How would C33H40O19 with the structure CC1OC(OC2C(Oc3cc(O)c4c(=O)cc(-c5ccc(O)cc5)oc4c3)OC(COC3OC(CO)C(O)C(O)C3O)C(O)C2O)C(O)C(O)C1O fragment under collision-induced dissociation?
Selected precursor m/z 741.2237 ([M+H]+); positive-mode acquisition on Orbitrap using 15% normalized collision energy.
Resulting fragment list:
ABUNDANT, over 30%: m/z 271.0598
LESS ABUNDANT, 5 to 30%: m/z 433.1123 / 579.1695 / 741.2201
LOW ABUNDANCE, up to 5%: m/z 85.0280 / 129.0541 / 147.0647
